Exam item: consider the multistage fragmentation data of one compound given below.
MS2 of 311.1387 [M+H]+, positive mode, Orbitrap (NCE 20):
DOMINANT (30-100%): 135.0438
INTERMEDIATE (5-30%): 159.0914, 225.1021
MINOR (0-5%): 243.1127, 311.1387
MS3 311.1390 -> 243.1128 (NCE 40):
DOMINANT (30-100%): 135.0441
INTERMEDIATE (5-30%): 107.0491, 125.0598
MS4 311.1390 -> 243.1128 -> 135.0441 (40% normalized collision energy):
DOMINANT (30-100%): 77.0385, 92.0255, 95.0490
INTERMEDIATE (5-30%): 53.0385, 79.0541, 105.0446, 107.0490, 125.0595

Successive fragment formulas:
C18H19N2O3+ -(C4H4O)-> C14H15N2O2+ -(C6H8N2)-> C8H7O2+
Formula: C18H18N2O3
Smiles: COc1cccc(C(=O)N2c3ccccc3NC(=O)CC2C)c1
